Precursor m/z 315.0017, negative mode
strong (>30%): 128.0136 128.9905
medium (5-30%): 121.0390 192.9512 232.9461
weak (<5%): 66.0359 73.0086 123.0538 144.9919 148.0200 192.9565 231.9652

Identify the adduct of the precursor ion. [M-H]-. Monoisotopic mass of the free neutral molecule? 316.0085. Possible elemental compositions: C7H13ClF4N2OS2 (-1.3 ppm), C12H10ClFN2O3S (+1.6 ppm), C13H2F6N2O (+5.8 ppm); 97 CHNOPSFCl formulas within 10 ppm. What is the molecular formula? C12H10ClFN2O3S. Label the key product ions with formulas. 128.9905 C6H3ClF-; 121.0390 C6H5N2O-; 73.0086 C6H-. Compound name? 5-[(3-chloro-4-fluorobenzenesulfonyl)methyl]-3-cyclopropyl-1,2,4-oxadiazole. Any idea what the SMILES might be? O=S(=O)(Cc1nc(C2CC2)no1)c1ccc(F)c(Cl)c1. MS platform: Bruker timsTOF Pro 2. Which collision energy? 60 eV. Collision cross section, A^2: 164.5.
